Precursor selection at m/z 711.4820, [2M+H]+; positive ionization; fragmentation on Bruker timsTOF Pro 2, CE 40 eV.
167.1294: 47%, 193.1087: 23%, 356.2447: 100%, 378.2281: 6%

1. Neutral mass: 355.2372
2. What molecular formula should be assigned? C20H29N5O
3. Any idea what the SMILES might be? CC(C)c1ccc(CCNC(=O)NCc2nnc3n2CCCCC3)cc1
